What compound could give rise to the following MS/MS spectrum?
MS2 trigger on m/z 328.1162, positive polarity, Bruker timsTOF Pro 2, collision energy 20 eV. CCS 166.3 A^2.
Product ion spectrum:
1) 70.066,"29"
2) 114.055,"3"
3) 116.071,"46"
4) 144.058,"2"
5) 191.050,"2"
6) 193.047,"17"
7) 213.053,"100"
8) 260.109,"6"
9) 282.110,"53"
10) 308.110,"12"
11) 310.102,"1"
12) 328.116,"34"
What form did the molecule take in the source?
[M+H]+
Which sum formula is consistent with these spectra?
C16H16F3NO3
Translate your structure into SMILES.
O=C(O)C1CCCN1C(=O)C1CC1c1ccccc1C(F)(F)F
